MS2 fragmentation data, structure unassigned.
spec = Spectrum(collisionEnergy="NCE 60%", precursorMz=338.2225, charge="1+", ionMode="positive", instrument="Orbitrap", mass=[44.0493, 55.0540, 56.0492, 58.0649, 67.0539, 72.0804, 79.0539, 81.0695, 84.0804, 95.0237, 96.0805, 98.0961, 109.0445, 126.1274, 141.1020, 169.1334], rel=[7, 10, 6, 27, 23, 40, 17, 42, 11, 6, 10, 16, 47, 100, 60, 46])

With [M+H]+ as the ion type, we get M = 338.2225 - 1.0073 = 337.2152.
Even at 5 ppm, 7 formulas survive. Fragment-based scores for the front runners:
C21H27N3O -0.6 ppm, 90%
C11H25F2N9O +0.6 ppm, 89%
C13H31N5O3S +1.4 ppm, 85%
C18H28FN3O2 -3.9 ppm, 100%
C14H24FN9 +4.0 ppm, 76%
C18H28FN3O2 accounts for m/z 109.0445 as C7H6F+, something the runner-up C21H27N3O cannot do.
best_formula=C18H28FN3O2 ppm_error=-3.9 rdbe=6
Candidate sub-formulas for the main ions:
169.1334 C9H17N2O+, loss of C9H12FNO
141.1020 C7H13N2O+, loss of C11H16FNO
126.1274 C8H16N+, loss of C10H13FN2O2
109.0445 C7H6F+, loss of C11H23N3O2; fluorobenzyl
81.0695 C6H9+, loss of C12H20FN3O2
79.0539 C6H7+, loss of C12H22FN3O2
72.0804 C4H10N+, loss of C14H19FN2O2
67.0539 C5H7+, loss of C13H22FN3O2
58.0649 C3H8N+, loss of C15H21FN2O2
All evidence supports C18H28FN3O2 with the connectivity CCN1CCCCC1CNC(=O)NCC(CO)c1ccc(F)cc1.
